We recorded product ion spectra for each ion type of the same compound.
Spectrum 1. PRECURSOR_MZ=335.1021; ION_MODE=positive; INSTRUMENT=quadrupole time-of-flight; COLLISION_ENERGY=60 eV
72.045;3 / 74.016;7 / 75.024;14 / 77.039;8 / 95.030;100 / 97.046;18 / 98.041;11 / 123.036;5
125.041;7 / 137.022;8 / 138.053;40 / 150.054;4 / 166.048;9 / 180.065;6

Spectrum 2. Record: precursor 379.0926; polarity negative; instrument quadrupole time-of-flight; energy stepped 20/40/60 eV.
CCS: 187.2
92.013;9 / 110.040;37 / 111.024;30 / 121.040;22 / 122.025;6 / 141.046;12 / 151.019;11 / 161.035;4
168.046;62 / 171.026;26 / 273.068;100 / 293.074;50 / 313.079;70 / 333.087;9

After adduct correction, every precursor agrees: 334.0948 from 335.1021 as [M+H]+, 334.0944 from 379.0926 as [M+HCOO]-.
Question: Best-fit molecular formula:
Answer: C14H14F4N2O3
Question: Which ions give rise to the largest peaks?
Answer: from the [M+H]+ precursor, 166.048 C6H7F3NO+; 150.054 C8H8NO2+; 138.053 C5H7F3N+; 137.022 C5H4F3O+; 72.045 C3H6NO+
Question: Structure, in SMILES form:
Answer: NC(=O)C1CN(C(=O)COc2ccc(F)cc2)CC1C(F)(F)F
